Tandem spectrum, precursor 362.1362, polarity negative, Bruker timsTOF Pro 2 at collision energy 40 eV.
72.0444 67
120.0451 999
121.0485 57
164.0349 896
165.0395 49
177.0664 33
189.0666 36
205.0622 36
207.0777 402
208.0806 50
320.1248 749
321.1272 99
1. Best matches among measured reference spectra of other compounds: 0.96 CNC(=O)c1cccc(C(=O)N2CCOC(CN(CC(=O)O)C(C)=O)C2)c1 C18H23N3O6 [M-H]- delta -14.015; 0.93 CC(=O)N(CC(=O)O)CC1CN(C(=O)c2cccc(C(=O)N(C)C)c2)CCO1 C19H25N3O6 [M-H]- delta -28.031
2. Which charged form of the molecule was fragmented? [M-H]-
3. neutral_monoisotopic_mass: 363.1430
4. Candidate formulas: C10H21N9O4S (-0.7 ppm), C17H21N3O6 (+1.2 ppm), C11H22FN9S2 (+3.1 ppm), C15H26NO7P (-3.3 ppm), C11H19F2N9OS (+9.2 ppm); 82 CHNOPSFCl formulas within 10 ppm
5. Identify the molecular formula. C17H21N3O6
6. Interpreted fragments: 320.1248 C15H18N3O5-; 207.0777 C10H11N2O3-; 164.0349 C8H6NO3-; 120.0451 C7H6NO-; 72.0444 C3H6NO-
7. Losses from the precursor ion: C2H2O (ketene) to 320.1248
8. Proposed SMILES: CC(=O)N(CC(=O)O)CC1CN(C(=O)c2cccc(C(N)=O)c2)CCO1
